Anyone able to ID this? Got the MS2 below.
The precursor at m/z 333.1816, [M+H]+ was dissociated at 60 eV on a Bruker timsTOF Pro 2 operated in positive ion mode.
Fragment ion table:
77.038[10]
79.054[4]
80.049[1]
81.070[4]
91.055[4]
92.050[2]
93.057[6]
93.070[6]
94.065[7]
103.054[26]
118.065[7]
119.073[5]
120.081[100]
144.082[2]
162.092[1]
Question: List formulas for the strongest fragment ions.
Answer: 120.081 C8H10N+, 118.065 C8H8N+, 103.054 C8H7+, 94.065 C6H8N+, 77.038 C6H5+
Question: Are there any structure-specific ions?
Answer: 91.055 = benzyl/tropylium, 77.038 = phenyl
Question: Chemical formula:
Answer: C18H24N2O4
Question: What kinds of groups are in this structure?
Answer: carboxylic acid; amide; benzene ring
Question: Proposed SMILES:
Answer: CC(=O)Nc1cccc(C(C)NC(=O)C2CCC(C(=O)O)CC2)c1
